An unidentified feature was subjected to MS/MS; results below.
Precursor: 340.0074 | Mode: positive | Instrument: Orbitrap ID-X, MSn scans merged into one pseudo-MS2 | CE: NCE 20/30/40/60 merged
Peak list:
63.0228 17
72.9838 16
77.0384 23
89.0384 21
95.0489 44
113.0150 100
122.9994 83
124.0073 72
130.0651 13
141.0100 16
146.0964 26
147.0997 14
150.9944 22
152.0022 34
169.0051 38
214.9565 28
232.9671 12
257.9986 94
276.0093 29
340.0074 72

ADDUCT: [M+H]+
FORMULA: C11H14ClNO5S2
SMILES: C(C[S+](C)[O-])NS(=O)(=O)c1cc(Cl)cc(C(=O)O)c1C
